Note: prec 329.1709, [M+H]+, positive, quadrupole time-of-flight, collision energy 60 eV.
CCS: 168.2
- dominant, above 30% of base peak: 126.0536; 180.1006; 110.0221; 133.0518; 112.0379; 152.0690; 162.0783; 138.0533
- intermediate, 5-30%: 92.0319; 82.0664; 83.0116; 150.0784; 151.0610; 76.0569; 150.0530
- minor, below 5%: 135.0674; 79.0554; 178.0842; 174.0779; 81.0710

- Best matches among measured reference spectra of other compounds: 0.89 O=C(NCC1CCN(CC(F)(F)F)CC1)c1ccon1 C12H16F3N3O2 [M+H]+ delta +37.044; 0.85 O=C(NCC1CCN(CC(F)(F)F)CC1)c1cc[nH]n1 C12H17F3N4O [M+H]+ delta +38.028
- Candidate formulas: C14H19F3N6 (+3.9 ppm), C8H22ClFN10O (-4.4 ppm), C21H25FS (-7.5 ppm), C12H28N2O6S (-9.7 ppm); 42 CHNOPSFCl formulas within 10 ppm
- what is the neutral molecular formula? C14H19F3N6
- Main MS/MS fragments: 180.1006 C8H13F3N+, 162.0783 C7H8N5+, 152.0690 C6H9F3N+, 138.0533 C5H7F3N+, 133.0518 C6H5N4+, 126.0536 C4H7F3N+, 112.0379 C3H5F3N+, 110.0221 C3H3F3N+
- Determine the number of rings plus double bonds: 7
- SMILES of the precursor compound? Cn1ncc2c(NCC3CCN(CC(F)(F)F)CC3)ncnc21
